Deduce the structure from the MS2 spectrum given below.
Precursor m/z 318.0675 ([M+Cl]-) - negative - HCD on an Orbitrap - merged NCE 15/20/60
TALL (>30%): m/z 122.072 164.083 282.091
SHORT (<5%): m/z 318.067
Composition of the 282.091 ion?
C12H16N3O3S-
Losses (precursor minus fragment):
ClH (hydrogen chloride) to 282.091
Chemical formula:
C12H17N3O3S
Propose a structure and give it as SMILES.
CC(=O)Nc1cc(C2CC2)nn1C1CCS(=O)(=O)C1
